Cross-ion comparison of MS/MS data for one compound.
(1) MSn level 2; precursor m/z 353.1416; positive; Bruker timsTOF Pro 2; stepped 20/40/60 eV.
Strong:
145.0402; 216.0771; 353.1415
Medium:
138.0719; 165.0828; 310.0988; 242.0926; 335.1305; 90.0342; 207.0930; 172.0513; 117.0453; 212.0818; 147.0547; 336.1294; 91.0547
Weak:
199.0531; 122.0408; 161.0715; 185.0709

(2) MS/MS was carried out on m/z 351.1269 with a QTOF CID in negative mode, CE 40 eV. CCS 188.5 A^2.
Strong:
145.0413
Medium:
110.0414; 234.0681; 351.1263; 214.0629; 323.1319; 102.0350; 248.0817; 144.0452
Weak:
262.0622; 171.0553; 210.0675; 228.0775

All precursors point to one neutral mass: 352.1343 from 353.1416 as [M+H]+; 352.1342 from 351.1269 as [M-H]-.
formula: C19H17FN4O2
fragments: from the [M-H]- precursor, 323.1319 C18H16FN4O-, 214.0629 C11H8N3O2-, 171.0553 C10H7N2O-, 110.0414 C6H5FN-, 102.0350 C7H4N-
smiles: O=C(c1nc2ccccc2c(=O)[nH]1)N1CCN(c2ccccc2F)CC1
name: 2-[4-(2-fluorophenyl)piperazine-1-carbonyl]-3,4-dihydroquinazolin-4-one
